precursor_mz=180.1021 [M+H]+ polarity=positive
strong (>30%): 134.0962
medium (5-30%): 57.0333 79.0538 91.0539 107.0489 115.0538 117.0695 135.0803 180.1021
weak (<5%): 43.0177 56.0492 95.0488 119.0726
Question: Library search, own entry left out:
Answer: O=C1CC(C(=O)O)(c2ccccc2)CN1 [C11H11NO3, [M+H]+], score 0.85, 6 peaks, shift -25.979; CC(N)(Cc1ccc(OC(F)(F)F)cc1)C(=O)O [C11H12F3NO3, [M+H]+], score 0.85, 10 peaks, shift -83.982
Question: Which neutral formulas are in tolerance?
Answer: C10H13NO2 (+1.1 ppm)
Question: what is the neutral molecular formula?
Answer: C10H13NO2
Question: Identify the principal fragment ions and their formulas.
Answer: 134.0962 C9H12N+, 117.0695 C9H9+, 115.0538 C9H7+, 91.0539 C7H7+, 79.0538 C6H7+
Question: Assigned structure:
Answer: CC(c1ccccc1)C(N)C(=O)O
Question: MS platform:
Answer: Orbitrap ID-X
Question: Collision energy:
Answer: NCE 15/20/60 merged
